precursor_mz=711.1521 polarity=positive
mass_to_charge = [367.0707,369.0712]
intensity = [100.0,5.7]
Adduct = [2M+Na]+
Formula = C15H15F3N2O2S
Instrument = Bruker timsTOF Pro 2
Collision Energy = 20 eV
Ccs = 253.1
